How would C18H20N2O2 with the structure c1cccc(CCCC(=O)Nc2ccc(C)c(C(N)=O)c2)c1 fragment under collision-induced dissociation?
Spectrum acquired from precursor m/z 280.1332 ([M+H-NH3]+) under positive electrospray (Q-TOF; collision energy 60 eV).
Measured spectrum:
High (over 30%): 91.0546 [C7H7+]; 128.0625 [C10H8+]; 152.0621; 165.0705
Mid (5 to 30%): 77.0385 [C6H5+]; 106.0658 [C7H8N+]; 115.0531; 127.0548 [C10H7+]; 129.0700 [C10H9+]; 167.0736; 180.0824
Low (up to 5%): 65.0392; 79.0540 [C6H7+]; 154.0776; 155.0848; 168.0806
